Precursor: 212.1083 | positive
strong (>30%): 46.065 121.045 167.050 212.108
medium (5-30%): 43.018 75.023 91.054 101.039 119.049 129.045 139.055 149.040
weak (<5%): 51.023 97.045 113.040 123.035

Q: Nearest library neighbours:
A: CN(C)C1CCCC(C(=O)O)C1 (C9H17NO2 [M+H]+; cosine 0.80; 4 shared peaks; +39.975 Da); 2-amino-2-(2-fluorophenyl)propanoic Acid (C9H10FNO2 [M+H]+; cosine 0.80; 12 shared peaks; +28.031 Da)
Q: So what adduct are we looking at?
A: [M+H]+
Q: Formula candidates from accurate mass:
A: C11H14FNO2 (+0.8 ppm), C8H15F2NO3 (-4.6 ppm), C6H15ClFN5 (+4.8 ppm)
Q: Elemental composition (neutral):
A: C11H14FNO2
Q: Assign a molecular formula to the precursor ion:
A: C11H15FNO2+
Q: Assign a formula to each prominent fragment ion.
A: 167.050 C9H8FO2+, 149.040 C9H6FO+, 139.055 C8H8FO+, 121.045 C8H6F+, 119.049 C8H7O+, 75.023 C6H3+, 46.065 C2H8N+, 43.018 C2H3O+
Q: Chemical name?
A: 2-(dimethylamino)-2-(4-fluorophenyl)propanoic acid
Q: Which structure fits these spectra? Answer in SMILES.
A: CN(C)C(C)(C(=O)O)c1ccc(F)cc1
Q: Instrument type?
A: Orbitrap ID-X, MSn scans merged into one pseudo-MS2
Q: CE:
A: merged NCE 15/20/40/60
